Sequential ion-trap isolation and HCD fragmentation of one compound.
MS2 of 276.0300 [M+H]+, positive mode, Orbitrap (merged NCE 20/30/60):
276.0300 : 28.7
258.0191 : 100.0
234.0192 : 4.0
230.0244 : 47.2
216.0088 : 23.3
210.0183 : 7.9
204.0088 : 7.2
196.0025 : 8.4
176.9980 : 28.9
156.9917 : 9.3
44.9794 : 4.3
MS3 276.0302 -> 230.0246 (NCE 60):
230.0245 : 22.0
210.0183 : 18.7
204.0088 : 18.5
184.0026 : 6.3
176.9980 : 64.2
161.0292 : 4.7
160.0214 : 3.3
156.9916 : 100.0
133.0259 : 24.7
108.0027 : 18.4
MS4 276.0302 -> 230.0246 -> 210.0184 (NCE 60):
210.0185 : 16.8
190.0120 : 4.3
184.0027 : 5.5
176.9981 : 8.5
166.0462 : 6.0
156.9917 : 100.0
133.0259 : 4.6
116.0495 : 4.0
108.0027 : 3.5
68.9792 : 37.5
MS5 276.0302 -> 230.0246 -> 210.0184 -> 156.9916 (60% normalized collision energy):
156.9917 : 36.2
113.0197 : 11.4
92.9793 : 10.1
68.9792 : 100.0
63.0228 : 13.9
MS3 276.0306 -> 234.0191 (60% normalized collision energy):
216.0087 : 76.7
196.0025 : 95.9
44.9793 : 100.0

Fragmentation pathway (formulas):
C11H9F3NO2S+ -(CH2O2)-> C10H7F3NS+ -(FH)-> C10H6F2NS+ -(C3H3N)-> C7H3F2S+
C11H9F3NO2S+ -(C2H2O)-> C9H7F3NOS+
Formula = C11H8F3NO2S
Smiles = O=C(O)CCc1nc2cc(C(F)(F)F)ccc2s1
